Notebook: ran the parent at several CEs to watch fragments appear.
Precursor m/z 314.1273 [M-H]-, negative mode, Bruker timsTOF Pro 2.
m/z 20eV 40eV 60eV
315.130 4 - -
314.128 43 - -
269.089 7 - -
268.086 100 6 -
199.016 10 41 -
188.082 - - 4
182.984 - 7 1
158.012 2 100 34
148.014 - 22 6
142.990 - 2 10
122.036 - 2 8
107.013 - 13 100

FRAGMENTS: 268.086 C12H15ClN3O2-, 158.012 C5H5ClN3O-, 148.014 C6H2N3O2-
FORMULA: C14H22ClN3O3
SMILES: C1C(OCC)C(C)(C)C1(O)CNc1nc(OC)ncc1Cl
NAME: 1-{[(5-chloro-2-methoxypyrimidin-4-yl)amino]methyl}-3-ethoxy-2,2-dimethylcyclobutan-1-ol
